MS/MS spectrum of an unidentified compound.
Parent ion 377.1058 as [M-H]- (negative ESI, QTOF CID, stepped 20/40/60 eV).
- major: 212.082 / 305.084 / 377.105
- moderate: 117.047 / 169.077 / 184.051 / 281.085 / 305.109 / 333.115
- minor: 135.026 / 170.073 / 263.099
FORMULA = C20H15FN4O3
NAME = 4-[3-(4-fluorophenyl)-2-oxo-2H-[1,2,4]triazino[2,3-c]quinazolin-6-yl]butanoic acid
SMILES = O=C(O)CCCc1nc2ccccc2c2nc(=O)c(-c3ccc(F)cc3)nn12
